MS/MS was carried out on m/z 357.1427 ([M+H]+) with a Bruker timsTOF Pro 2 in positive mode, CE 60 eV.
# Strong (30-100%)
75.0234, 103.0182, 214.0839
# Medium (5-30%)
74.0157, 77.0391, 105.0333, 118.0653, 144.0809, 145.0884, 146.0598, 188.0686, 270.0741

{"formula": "C17H19F3N2O3", "smiles": "O=C(c1ccc(C(=O)N2CCC(C(F)(F)F)C2)cc1)N1CCOCC1"}
